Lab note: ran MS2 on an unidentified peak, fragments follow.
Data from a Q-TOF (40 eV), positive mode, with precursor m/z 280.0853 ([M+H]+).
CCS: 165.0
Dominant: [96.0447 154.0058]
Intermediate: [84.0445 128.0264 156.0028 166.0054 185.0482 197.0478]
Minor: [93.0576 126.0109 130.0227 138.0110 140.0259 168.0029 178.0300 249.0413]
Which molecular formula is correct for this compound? C13H14ClN3O2
Annotated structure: CNC(=O)c1ccc(NCc2ncc(C)o2)cc1Cl
What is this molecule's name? 2-chloro-N-methyl-4-{[(5-methyl-1,3-oxazol-2-yl)methyl]amino}benzamide
